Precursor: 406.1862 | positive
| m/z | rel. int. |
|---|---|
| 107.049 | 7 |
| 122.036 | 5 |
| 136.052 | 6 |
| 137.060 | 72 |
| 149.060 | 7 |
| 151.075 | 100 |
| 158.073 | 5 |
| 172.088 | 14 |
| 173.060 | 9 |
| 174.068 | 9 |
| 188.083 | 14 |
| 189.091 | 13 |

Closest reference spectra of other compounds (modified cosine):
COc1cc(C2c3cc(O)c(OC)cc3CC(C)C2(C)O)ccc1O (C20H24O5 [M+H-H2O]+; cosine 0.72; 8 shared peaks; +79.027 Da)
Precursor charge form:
[M+NH4]+
Formulas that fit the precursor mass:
C8H22F5N8O2P (+0.1 ppm), C21H24O7 (+0.4 ppm), C12H26F2N6O2S2 (-0.8 ppm), C19H26F2O4S (+1.0 ppm); 60 CHNOPSFCl formulas within 5 ppm
Which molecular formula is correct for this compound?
C21H24O7
Assign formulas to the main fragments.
189.091 C12H13O2+; 188.083 C12H12O2+; 172.088 C12H12O+; 151.075 C9H11O2+; 137.060 C8H9O2+
Assign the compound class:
Lignans, neolignans and related compounds > Furanoid lignans
Natural-product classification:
Shikimates and Phenylpropanoids; Lignans
Compound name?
Trachelogenin
SMILES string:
c1cc(O)c(OC)cc1CC1(O)C(=O)OCC1Cc1ccc(OC)c(OC)c1
Where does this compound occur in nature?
Ipomoea cairica, Trachelospermum axillare, Trachelospermum asiaticum and others
MS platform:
Orbitrap ID-X
Energy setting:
NCE 60
